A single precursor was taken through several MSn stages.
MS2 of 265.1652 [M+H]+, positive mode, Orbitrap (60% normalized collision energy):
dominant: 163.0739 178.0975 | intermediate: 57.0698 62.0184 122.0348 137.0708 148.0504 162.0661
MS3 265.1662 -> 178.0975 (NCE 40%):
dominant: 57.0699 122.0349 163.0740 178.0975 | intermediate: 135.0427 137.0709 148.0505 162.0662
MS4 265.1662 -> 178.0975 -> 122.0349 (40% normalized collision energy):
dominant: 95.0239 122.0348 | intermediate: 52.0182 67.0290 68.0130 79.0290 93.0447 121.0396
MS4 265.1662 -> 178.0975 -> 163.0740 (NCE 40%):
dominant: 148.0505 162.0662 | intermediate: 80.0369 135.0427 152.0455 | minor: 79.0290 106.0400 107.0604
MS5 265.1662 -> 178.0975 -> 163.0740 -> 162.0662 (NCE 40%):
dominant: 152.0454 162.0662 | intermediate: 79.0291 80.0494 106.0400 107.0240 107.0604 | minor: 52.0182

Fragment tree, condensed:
C13H21N4O2+ -(C4H9NO)-> C9H12N3O+ -(C4H8)-> C5H4N3O+
C13H21N4O2+ -(C4H9NO)-> C9H12N3O+ -(CH3)-> C8H9N3O+ -(H)-> C8H8N3O+
Composition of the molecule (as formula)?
C13H20N4O2
Give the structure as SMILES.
CC(C)(C)c1ncc(NC(=O)N2CCOCC2)cn1
